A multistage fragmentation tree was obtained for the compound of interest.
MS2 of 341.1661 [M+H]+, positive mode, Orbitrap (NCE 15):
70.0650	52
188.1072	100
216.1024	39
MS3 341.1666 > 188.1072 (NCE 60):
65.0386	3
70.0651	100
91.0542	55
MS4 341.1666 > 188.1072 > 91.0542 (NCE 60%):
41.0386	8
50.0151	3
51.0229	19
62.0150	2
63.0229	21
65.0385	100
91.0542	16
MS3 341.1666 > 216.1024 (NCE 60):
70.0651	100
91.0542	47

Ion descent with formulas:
C20H22FN2O2+ -(C8H8FNO)-> C12H14NO+ -(C5H7NO)-> C7H7+
C20H22FN2O2+ -(C7H8FN)-> C13H14NO2+
formula: C20H21FN2O2
smiles: Cc1ccc(F)cc1NC(=O)C1CCCN1C(=O)Cc1ccccc1
name: N-(5-fluoro-2-methylphenyl)-1-(2-phenylacetyl)pyrrolidine-2-carboxamide
